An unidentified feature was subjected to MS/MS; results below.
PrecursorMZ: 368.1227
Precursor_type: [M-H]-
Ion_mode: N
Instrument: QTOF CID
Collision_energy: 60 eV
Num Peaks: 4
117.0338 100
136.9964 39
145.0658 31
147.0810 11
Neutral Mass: 369.1300
Precursor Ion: C17H17F3N3O3-
Fragments: 145.0658 C10H9O-; 136.9964 C3F3N2O-; 117.0338 C8H5O-
Formula: C17H18F3N3O3
Rdbe: 9
Groups: amide, benzene ring, trifluoromethyl
Smiles: CC1(CNC(=O)c2cccc(-c3noc(C(F)(F)F)n3)c2)CCOCC1
Name: N-[(4-methyloxan-4-yl)methyl]-3-[5-(trifluoromethyl)-1,2,4-oxadiazol-3-yl]benzamide
